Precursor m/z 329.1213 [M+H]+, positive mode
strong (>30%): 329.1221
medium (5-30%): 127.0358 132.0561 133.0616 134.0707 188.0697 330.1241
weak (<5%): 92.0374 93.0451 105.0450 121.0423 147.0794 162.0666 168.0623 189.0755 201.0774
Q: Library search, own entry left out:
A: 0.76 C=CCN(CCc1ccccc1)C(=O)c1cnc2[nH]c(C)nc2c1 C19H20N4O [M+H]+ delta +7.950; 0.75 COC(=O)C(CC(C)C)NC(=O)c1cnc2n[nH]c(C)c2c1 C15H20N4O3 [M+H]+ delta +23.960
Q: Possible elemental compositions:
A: C9H16ClF3N8 (+0.5 ppm), C17H14F2N4O (+1.4 ppm), C12H17FN6O2S (+6.9 ppm); 63 CHNOPSFCl formulas within 10 ppm
Q: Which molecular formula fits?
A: C17H14F2N4O
Q: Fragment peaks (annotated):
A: 201.0774 C10H9N4O+; 188.0697 C9H8N4O+; 162.0666 C8H8N3O+; 134.0707 C7H8N3+; 132.0561 C7H6N3+; 127.0358 C7H5F2+
Q: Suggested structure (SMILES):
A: Cc1nnc2ccc(C(=O)NC3CC3c3c(F)cccc3F)cn12
Q: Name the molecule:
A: N-[(1R,2S)-2-(2,6-difluorophenyl)cyclopropyl]-3-methyl-[1,2,4]triazolo[4,3-a]pyridine-6-carboxamide
Q: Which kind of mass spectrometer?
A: Bruker timsTOF Pro 2
Q: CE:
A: stepped 20/40/60 eV
Q: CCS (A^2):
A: 175.3
